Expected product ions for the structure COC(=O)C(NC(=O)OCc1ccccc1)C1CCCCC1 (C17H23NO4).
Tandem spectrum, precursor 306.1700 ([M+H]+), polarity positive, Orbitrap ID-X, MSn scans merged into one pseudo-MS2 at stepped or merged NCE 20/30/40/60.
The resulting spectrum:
- Abundant: 91.0540 [C7H7+], 65.0385 [C5H5+]
- Less abundant: 262.1803 [C16H24NO2+], 202.1589 [C14H20N+]
- Low abundance: 63.0228, 51.0229 [C4H3+], 41.0386 [C3H5+]
